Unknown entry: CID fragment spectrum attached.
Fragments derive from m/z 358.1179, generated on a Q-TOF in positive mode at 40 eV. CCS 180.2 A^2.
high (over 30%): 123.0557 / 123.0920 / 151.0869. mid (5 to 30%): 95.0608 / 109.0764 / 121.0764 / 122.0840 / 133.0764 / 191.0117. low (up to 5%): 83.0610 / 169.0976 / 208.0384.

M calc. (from [M+H]+): 358.1179 - 1.0073 = 357.1106 Da
There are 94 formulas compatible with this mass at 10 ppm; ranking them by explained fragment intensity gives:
C13H19N5O5S -0.2 ppm, 100%
C16H15F4N3O2 +1.6 ppm, 100%
C21H15N3O3 -2.0 ppm, 100%
Explained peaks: C16H15F4N3O2 ties C21H15N3O3. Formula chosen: C16H15F4N3O2 (+1.6 ppm, RDBE 9).
The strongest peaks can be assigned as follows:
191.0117 C8H3F4O+, loss of C8H13N3O
151.0869 C8H11N2O+, loss of C8H5F4NO
123.0920 C7H11N2+, loss of C9H5F4NO2
123.0557 C6H7N2O+, loss of C10H9F4NO
122.0840 C7H10N2+, loss of C9H6F4NO2
121.0764 C7H9N2+, loss of C9H7F4NO2
109.0764 C6H9N2+, loss of C10H7F4NO2
Bond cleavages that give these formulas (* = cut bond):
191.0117 *C(=O)c1cc(C(F)(F)F)ccc1F
151.0869 *C1(c2nc(C)c[nH]2)CCOC1
Our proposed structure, C1COCC1(NC(=O)c1cc(C(F)(F)F)ccc1F)c1nc(C)c[nH]1, matches the formula C16H15F4N3O2.
